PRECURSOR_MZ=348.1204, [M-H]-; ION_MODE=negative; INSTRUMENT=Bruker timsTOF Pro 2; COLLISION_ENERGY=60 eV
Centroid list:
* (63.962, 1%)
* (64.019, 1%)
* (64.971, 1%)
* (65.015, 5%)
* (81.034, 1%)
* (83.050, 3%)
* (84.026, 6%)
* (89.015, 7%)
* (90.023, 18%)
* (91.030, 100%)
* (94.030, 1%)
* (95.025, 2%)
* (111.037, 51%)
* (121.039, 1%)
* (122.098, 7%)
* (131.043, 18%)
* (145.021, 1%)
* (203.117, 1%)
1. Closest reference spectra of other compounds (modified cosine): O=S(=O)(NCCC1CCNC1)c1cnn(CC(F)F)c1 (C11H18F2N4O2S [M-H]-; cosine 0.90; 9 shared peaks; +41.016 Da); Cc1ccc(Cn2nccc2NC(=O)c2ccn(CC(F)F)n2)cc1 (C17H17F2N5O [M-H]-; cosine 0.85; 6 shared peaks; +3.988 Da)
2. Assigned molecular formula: C14H21F2N3O3S
3. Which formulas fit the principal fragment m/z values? 131.043 C5H5F2N2-, 111.037 C5H4FN2-, 91.030 C5H3N2-, 90.023 C5H2N2-, 89.015 C5HN2-
4. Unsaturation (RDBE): 5
5. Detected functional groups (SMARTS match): sulfonamide; pyrazole
6. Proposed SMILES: O=S(=O)(NC1CCOC2(CCCC2)C1)c1cnn(CC(F)F)c1
